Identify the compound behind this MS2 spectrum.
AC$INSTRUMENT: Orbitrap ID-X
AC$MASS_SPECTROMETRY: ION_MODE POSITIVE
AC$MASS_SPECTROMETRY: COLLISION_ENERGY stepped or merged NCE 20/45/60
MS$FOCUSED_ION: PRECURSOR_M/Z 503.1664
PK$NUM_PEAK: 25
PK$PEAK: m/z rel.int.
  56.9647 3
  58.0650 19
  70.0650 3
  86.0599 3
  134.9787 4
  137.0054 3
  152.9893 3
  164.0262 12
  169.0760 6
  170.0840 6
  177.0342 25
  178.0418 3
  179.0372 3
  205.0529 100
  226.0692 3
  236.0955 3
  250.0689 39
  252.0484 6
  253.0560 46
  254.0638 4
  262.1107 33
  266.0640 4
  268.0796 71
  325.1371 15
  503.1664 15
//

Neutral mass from [M+H]+: 503.1664 - 1.0073 = 502.1591 Da.
221 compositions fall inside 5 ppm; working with C28H27ClN4OS (-0.6 ppm; RDBE 17).
Annotated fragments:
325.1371 C19H21N2OS+, loss of C9H7ClN2
268.0796 C16H14NOS+, loss of C12H14ClN3
262.1107 C14H17ClN3+, loss of C14H11NOS
252.0484 C15H10NOS+, loss of C13H18ClN3
250.0689 C16H12NS+, loss of C12H16ClN3O
205.0529 C11H10ClN2+, loss of C17H18N2OS
169.0760 C11H9N2+, loss of C17H19ClN2OS
164.0262 C9H7ClN+, loss of C19H21N3OS
58.0650 C3H8N+, loss of C25H20ClN3OS
Fragment-to-structure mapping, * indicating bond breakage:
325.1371 *CCN(C)CCNc1ccc(C)c2sc3ccccc3c(=O)c12
268.0796 *CCNc1ccc(C)c2sc3ccccc3c(=O)c12
262.1107 *CCN(C)CCNc1ccnc2cc(Cl)ccc12
252.0484 *CNc1ccc(C)c2sc3ccccc3c(=O)c12
Record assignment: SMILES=Cc1ccc(NCCN(C)CCNc2ccnc3cc(Cl)ccc23)c2c(=O)c3ccccc3sc12; formula=C28H27ClN4OS
